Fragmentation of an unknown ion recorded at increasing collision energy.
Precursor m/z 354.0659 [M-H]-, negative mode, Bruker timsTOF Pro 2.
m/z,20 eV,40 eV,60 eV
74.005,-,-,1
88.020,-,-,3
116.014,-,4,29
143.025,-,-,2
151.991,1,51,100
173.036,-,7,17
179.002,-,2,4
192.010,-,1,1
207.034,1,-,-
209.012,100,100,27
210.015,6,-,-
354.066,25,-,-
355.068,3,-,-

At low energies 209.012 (C9H6ClN2O2-) dominates the spectrum; 151.991 (C7H3ClNO-) does so at high energies.
{"formula": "C18H14ClN3O3", "smiles": "CNC(=O)c1ccc(Cl)cc1NC(=O)c1cc(-c2ccccc2)no1"}
